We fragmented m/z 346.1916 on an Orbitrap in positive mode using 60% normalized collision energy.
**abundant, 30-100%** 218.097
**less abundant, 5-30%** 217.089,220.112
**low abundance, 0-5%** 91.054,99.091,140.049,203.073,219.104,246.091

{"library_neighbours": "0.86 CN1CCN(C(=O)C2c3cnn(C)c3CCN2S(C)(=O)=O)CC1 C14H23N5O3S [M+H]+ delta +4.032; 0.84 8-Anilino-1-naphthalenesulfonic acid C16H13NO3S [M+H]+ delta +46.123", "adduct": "[M+H]+", "formula": "C22H23N3O", "groups": "amide; tertiary amine; benzene ring; pyridine; piperazine", "smiles": "Cc1cccc(-c2cc(C(=O)N3CCN(C)CC3)c3ccccc3n2)c1"}
